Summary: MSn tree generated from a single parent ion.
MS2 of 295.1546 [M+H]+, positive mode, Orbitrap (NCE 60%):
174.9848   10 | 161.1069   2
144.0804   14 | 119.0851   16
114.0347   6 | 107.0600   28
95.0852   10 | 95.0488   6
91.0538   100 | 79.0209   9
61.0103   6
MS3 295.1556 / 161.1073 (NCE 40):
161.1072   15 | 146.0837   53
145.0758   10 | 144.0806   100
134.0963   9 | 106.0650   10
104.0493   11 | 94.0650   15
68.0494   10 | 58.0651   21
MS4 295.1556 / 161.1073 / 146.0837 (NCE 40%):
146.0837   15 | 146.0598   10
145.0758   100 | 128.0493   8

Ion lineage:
C17H19N4O+, minus C7H6N2O gives C10H13N2+, minus CH3 gives C9H10N2+
1. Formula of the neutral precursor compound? C17H18N4O
2. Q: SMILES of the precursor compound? CC(c1cnccn1)c1nc(C(C)(C)c2ccccc2)no1
